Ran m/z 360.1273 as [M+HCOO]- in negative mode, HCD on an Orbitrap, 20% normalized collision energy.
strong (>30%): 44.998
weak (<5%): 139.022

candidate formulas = C18H21NO2S (-0.6 ppm), C15H19F2NO4 (+2.8 ppm), C13H21F4NOS (+3.5 ppm); 19 CHNOPSFCl formulas within 5 ppm
formula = C18H21NO2S
precursor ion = C19H22NO4S-
smiles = s1c(CCNC(=O)C(CC)c2ccccc2)ccc1C(C)=O
